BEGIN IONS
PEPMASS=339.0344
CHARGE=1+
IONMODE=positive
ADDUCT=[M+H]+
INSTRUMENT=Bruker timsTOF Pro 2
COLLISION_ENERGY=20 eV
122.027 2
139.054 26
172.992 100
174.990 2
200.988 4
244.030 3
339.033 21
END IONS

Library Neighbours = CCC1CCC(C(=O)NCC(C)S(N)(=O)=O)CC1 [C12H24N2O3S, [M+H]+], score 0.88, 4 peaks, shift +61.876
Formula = C12H16Cl2N2O3S
Fragments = 172.992 C8H7Cl2+
Groups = amide; sulfonamide; benzene ring; aryl chloride
Smiles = CC(C(=O)NCCNS(C)(=O)=O)c1c(Cl)cccc1Cl
